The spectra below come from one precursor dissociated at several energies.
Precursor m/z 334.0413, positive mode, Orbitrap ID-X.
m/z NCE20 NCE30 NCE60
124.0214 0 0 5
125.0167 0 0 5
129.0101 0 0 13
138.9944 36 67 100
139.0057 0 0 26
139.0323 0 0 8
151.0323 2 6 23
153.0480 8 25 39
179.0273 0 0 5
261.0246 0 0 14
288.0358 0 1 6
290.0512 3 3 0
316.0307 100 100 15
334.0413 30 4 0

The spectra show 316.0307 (C15H11ClN3OS+) as the strongest signal at low energy, with 138.9944 (C7H4ClO+) taking its place at high energy.
Ion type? [M+H]+. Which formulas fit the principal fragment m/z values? 316.0307 C15H11ClN3OS+, 153.0480 C7H9N2S+, 151.0323 C7H7N2S+, 138.9944 C7H4ClO+. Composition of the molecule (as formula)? C15H12ClN3O2S. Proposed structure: c1(C(=O)Nc2c(C)nc3scc(C)n3c2=O)ccc(Cl)cc1.
